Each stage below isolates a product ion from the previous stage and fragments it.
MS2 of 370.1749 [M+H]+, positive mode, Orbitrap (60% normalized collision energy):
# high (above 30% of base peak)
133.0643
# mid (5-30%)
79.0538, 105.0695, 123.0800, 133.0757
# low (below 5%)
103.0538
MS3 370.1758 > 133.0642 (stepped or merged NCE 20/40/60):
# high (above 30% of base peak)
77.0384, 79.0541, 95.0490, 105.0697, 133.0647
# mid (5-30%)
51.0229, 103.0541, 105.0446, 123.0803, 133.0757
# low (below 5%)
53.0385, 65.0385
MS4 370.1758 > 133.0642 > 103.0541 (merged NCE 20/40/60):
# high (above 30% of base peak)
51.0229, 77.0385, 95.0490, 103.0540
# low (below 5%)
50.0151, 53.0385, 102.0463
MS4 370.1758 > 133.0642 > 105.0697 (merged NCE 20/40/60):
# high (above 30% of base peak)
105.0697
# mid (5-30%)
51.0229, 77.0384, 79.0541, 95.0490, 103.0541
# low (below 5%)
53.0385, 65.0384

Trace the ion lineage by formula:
C20H24N3O4+ -(C11H15N3O3)-> C9H9O+ -(CH2O)-> C8H7+
C20H24N3O4+ -(C11H15N3O3)-> C9H9O+ -(CO)-> C8H9+
Formula: C20H23N3O4. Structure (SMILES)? Cc1ccc(C(=O)Nc2cc(C(=O)N3CCOCC3)cn(C)c2=O)cc1C.
